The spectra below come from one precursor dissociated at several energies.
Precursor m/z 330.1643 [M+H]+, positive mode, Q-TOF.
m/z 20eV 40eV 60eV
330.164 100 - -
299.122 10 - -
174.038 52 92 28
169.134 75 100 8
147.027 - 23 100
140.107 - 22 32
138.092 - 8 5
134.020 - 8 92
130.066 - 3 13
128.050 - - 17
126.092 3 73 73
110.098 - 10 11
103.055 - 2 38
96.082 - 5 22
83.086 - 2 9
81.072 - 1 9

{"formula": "C18H23N3OS", "smiles": "CNC(=O)CC1CCN(Cc2ncc(-c3ccccc3)s2)CC1"}
